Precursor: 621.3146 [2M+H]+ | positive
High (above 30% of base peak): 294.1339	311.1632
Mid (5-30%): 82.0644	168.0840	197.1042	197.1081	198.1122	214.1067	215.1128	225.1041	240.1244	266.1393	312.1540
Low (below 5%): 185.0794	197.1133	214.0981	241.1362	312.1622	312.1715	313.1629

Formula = C16H18N6O
Fragments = 311.1632 C16H19N6O+, 294.1339 C16H16N5O+, 240.1244 C13H14N5+
Smiles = C1(N(C)c2nn3c(C)nnc3c3ccccc23)CC(C(N)=O)C1
Instrument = Bruker timsTOF Pro 2
Collision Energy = 60 eV
Ccs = 258.9
